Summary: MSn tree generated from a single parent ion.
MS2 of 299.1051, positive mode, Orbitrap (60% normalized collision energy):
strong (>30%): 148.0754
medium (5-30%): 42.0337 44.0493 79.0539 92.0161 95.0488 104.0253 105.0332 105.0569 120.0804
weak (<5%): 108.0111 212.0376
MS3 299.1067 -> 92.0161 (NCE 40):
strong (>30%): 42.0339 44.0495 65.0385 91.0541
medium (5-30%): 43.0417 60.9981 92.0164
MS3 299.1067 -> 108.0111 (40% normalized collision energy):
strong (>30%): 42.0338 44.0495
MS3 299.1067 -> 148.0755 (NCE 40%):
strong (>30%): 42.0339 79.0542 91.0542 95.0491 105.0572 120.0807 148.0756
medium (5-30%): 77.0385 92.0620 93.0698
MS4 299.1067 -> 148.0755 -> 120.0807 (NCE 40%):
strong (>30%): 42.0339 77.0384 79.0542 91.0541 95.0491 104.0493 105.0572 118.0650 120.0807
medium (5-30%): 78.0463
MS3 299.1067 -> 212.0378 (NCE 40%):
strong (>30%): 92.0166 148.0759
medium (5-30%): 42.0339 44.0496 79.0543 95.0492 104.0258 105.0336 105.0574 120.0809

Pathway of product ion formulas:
C13H19N2O4S+ -(C11H13NO3)-> C2H6NOS+
C13H19N2O4S+ -(C11H13NO2)-> C2H6NO2S+
C13H19N2O4S+ -(C4H9NO3S)-> C9H10NO+ -(CO)-> C8H10N+
C13H19N2O4S+ -(C4H9NO)-> C9H10NO3S+
Adduct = [M+H]+
Formula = C13H18N2O4S
Smiles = CN(C)S(=O)(=O)c1ccc(C(=O)N2CC(CO)C2)cc1
